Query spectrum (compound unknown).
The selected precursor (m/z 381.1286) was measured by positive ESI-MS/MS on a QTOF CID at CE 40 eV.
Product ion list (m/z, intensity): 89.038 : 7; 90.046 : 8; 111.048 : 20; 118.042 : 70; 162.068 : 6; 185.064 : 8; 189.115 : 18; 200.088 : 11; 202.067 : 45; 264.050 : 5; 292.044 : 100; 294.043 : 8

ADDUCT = [M+H]+
NEUTRAL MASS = 380.1206
FORMULA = C18H21FN2O4S
GROUPS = amide, alcohol, aniline nitrogen, sulfonamide, benzene ring, aryl fluoride
SMILES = CCN(CCO)C(=O)c1cc(S(=O)(=O)Nc2ccc(F)cc2)ccc1C
